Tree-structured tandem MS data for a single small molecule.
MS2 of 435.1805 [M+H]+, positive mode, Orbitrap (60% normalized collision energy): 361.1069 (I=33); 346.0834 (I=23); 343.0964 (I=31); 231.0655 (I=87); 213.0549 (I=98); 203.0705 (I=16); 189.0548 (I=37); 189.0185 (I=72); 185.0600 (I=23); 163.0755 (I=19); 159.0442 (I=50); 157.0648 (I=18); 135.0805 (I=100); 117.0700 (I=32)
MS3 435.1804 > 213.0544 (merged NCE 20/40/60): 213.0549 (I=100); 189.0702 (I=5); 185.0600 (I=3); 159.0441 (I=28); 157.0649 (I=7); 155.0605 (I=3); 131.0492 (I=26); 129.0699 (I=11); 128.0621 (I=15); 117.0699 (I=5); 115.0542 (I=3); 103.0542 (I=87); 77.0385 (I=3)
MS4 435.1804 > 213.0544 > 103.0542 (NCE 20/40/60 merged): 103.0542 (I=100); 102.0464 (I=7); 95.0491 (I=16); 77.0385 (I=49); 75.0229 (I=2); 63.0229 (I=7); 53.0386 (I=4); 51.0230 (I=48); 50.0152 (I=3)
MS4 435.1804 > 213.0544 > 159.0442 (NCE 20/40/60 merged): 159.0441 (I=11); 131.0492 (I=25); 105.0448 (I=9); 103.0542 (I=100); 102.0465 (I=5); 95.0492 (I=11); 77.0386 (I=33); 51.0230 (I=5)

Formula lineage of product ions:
C26H27O6+ -(C13H18O3)-> C13H9O3+ -(C3H2O)-> C10H7O2+
Formula	C26H26O6
Smiles	COc1cc(O)ccc1-c1coc2c(CC=C(C)C)c3c(c(O)c2c1=O)C=CC(C)(C)O3
